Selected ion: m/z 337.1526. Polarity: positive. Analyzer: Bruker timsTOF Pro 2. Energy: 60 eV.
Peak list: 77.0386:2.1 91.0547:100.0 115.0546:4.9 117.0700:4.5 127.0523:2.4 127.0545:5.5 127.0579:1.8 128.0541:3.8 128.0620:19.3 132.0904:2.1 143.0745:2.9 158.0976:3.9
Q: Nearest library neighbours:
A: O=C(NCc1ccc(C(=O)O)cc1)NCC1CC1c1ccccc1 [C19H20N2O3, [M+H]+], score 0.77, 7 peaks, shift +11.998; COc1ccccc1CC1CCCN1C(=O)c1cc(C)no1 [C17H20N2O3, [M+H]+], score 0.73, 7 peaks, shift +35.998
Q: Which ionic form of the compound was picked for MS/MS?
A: [M+Na]+
Q: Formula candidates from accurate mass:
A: C18H22N2O3 (+1.1 ppm), C15H26ClF3O (+3.0 ppm), C18H25ClF2 (+6.7 ppm), C14H18N8O (+9.6 ppm); 36 CHNOPSFCl formulas within 10 ppm
Q: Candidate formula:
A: C18H22N2O3
Q: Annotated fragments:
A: 128.0620 C10H8+, 127.0545 C10H7+, 117.0700 C9H9+, 115.0546 C9H7+, 91.0547 C7H7+
Q: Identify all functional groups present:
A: amide, alcohol, benzene ring, pyrrolidine
Q: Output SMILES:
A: CC(C)c1cc(C(=O)N2CCC(CO)(c3ccccc3)C2)no1
